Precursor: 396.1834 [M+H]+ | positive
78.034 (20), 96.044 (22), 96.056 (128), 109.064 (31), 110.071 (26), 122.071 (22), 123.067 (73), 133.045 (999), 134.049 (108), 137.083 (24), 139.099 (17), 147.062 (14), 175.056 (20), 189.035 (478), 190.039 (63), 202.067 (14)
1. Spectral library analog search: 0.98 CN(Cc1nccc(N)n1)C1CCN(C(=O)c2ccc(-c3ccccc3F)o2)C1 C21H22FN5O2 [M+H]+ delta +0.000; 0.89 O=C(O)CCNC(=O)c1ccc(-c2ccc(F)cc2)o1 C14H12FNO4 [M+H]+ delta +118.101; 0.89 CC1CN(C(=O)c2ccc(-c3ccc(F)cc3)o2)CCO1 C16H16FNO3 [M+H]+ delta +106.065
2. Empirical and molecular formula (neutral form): C21H22FN5O2
3. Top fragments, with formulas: 189.035 C11H6FO2+; 133.045 C9H6F+; 96.056 C4H6N3+
4. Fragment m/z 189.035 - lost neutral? C10H17N5
5. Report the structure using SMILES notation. CN(Cc1nccc(N)n1)C1CCN(C(=O)c2ccc(-c3ccc(F)cc3)o2)C1
6. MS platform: Bruker timsTOF Pro 2
7. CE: 60 eV
8. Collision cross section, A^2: 196.9
